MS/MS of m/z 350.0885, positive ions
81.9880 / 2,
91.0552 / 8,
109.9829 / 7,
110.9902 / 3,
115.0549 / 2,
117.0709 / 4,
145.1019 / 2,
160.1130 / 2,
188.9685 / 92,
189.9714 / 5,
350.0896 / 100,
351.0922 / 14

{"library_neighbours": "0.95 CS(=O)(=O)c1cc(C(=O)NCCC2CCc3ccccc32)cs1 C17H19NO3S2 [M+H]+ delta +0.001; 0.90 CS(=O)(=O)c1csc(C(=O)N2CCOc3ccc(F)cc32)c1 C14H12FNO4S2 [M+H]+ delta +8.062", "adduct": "[M+H]+", "neutral_mass": "349.0806", "formula": "C17H19NO3S2", "fragments": "188.9685 C6H5O3S2+; 117.0709 C9H9+; 109.9829 C5H2OS+; 91.0552 C7H7+", "smiles": "CS(=O)(=O)c1cc(C(=O)N2CCC(Cc3ccccc3)C2)cs1", "instrument": "Bruker timsTOF Pro 2", "collision_energy": "stepped 20/40/60 eV", "ccs": "180.7"}
